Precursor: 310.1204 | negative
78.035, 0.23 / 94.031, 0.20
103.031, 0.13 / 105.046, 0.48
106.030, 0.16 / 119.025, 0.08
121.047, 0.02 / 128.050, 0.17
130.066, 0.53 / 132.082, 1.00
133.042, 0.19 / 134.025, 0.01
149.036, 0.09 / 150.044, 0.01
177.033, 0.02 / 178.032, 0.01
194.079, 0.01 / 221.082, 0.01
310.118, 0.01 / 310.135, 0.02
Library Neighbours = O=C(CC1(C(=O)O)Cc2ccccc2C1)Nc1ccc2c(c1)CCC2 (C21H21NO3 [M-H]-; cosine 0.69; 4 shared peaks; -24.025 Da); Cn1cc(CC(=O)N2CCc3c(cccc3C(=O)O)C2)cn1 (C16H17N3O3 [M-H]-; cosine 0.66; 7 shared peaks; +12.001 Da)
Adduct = [M-H]-
Neutral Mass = 311.1270
Formula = C17H17N3O3
Precursor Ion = C17H16N3O3-
Fragments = 132.082 C9H10N-, 130.066 C9H8N-, 105.046 C6H5N2-, 94.031 C5H4NO-, 78.035 C5H4N-
Rdbe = 11
Smiles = O=C(NCC(=O)N1CCCc2ccccc21)c1cccnc1O
Name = 2-hydroxy-N-[2-oxo-2-(1,2,3,4-tetrahydroquinolin-1-yl)ethyl]pyridine-3-carboxamide
Instrument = Bruker timsTOF Pro 2
Collision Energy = 40 eV
Ccs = 170.2
